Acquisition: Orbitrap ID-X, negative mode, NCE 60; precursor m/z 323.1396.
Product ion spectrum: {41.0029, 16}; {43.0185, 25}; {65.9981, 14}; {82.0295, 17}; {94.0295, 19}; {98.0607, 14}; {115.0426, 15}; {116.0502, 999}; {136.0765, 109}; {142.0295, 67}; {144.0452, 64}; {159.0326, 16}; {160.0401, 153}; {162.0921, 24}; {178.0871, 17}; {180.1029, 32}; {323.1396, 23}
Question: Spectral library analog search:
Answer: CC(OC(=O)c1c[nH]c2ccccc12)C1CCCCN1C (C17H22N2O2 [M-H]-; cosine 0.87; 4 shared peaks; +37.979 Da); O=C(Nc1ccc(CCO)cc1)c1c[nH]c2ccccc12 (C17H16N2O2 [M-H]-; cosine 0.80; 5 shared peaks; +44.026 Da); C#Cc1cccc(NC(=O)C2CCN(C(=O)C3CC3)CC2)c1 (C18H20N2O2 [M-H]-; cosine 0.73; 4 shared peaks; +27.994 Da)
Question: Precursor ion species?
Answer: [M-H]-
Question: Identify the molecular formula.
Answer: C19H20N2O3
Question: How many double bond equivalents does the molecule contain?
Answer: 11
Question: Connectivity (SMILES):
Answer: c1(C(=O)OC2CC3CC4CC(C2)N3CC4=O)c[nH]c2ccccc12
Question: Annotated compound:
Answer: dolasetron
